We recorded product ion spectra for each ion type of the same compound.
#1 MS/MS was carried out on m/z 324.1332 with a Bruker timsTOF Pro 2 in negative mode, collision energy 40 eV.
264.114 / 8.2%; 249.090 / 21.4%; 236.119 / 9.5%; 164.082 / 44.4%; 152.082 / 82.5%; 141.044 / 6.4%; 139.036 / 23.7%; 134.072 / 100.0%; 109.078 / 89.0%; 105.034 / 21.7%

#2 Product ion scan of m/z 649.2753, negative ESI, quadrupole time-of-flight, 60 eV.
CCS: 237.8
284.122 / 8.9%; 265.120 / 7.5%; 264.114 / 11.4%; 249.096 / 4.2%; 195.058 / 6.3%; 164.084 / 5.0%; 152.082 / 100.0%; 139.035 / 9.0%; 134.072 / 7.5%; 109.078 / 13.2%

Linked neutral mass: 325.1405 from 324.1332 as [M-H]-, 325.1413 from 649.2753 as [2M-H]-
{"formula": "C16H18F3N3O", "fragments": "from the [2M-H]- precursor, 264.114 C16H14N3O-; 152.082 C7H10N3O-; 139.035 C8H5F2-; 134.072 C7H8N3-", "name": "3-propyl-N-(3,3,3-trifluoro-2-phenylpropyl)-1H-pyrazole-5-carboxamide", "smiles": "C(C)Cc1cc(C(=O)NCC(c2ccccc2)C(F)(F)F)[nH]n1"}
